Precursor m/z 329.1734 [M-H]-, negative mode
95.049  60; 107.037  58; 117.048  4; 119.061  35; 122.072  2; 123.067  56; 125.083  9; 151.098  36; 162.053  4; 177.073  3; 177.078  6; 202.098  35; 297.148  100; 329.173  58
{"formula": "C16H22N6O2", "fragments": "297.148 C15H17N6O-, 151.098 C7H11N4-, 123.067 C5H7N4-, 119.061 C7H7N2-, 107.037 C4H3N4-", "rdbe": "9", "smiles": "COc1ncccc1CCNC(=O)C1Cn2c(C)nnc2CN1C", "instrument": "Bruker timsTOF Pro 2", "collision_energy": "stepped 20/40/60 eV", "ccs": "180.7"}
